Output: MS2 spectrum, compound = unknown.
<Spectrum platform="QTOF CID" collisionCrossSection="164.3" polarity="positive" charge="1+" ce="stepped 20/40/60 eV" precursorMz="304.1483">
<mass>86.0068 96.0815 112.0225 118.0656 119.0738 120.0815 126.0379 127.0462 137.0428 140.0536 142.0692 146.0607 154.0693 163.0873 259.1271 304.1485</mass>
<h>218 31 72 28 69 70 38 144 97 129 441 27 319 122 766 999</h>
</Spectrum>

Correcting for [M+H]+, the parent compound comes out at 304.1483 - 1.0073 = 303.1410 Da.
Searched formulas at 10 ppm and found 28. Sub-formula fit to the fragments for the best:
C16H21N3OS +1.6 ppm, 100%
C13H22FN3O2S -2.2 ppm, 69%
C14H26NO2PS -3.8 ppm, 64%
C9H18FN9S +6.7 ppm, 64%
Going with C16H21N3OS here - most fragments fit it, +1.6 ppm off, RDBE 8.
Key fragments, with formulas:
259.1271 C15H19N2S+, loss of formamide (or NH3 + CO) (CH3NO)
163.0873 C9H11N2O+, loss of C7H11NS
154.0693 C8H12NS+, loss of C8H10N2O
142.0692 C7H12NS+, loss of C9H10N2O
140.0536 C7H10NS+, loss of C9H12N2O
137.0428 C8H9S+, loss of C8H13N3O
127.0462 C6H9NS+, loss of C10H13N2O
120.0815 C8H10N+, loss of C8H12N2OS
86.0068 C3H4NS+, loss of C13H18N2O
Cleavage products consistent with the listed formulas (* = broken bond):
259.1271 *Cc1ccc(NCc2cnc(C(C)(C)C)s2)cc1
163.0873 *CNc1ccc(CC(N)=O)cc1
154.0693 *Cc1cnc(C(C)(C)C)s1
142.0692 *c1cnc(C(C)(C)C)s1
Formula C16H21N3OS - structure CC(C)(C)c1ncc(CNc2ccc(CC(N)=O)cc2)s1.
